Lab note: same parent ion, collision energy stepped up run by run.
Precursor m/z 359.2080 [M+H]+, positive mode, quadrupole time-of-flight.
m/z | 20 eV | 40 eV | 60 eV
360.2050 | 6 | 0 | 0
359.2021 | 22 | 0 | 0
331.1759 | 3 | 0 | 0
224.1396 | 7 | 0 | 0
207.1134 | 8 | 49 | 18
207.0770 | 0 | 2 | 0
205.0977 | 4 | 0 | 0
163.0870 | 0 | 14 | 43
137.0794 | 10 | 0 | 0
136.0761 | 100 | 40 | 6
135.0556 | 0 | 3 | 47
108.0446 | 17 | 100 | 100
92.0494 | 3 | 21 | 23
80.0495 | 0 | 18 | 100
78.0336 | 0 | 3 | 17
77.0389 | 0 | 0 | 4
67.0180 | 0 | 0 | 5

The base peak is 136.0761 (C8H10NO+) when the collision energy is low and 80.0495 (C5H6N+) when it is high.
1. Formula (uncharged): C19H26N4O3
2. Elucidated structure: C(C)Oc1ncccc1CNC(=O)c1nn(CC)c2c1CC(C)OC2C
